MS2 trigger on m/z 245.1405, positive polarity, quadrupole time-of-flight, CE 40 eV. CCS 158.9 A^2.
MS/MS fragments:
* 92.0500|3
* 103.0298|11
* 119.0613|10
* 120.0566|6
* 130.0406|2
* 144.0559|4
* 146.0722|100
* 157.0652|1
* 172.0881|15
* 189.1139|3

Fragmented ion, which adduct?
[M+H]+
Molecular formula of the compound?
C13H16N4O
Proposed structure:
CCC(=O)N1CCN(c2cccc(C#N)n2)CC1
